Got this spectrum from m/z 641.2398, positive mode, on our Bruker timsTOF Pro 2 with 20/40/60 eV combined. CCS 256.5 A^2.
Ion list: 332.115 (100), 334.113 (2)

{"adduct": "[2M+Na]+", "neutral_mass": "309.1259", "formula": "C13H19N5O2S"}
